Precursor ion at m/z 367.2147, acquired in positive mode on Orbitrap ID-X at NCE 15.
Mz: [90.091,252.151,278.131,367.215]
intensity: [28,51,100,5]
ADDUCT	[M+H]+
FORMULA	C18H27FN4O3
FRAGMENTS	278.131 C14H17FN3O2+, 252.151 C13H19FN3O+, 90.091 C4H12NO+
SMILES	N1(C(C)=O)CCCN(c2ccc(F)cc2NC(=O)NC(C)(C)CO)CC1
